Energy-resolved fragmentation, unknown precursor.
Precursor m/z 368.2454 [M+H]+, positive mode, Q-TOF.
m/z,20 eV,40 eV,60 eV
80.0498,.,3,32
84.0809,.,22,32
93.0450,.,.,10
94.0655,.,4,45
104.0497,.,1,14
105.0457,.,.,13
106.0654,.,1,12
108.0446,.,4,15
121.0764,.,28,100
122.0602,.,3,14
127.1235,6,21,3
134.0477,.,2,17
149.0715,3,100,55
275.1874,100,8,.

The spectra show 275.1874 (C15H23N4O+) as the strongest signal at low energy, with 121.0764 (C7H9N2+) taking its place at high energy.
Fragment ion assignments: 275.1874 C15H23N4O+, 149.0715 C8H9N2O+, 127.1235 C7H15N2+, 122.0602 C7H8NO+, 121.0764 C7H9N2+, 108.0446 C6H6NO+, 106.0654 C7H8N+, 105.0457 C6H5N2+
Proposed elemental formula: C21H29N5O
SMILES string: CN(C(=O)C1CC1c1cnn(C)c1)C1CCN(CCc2ccncc2)CC1
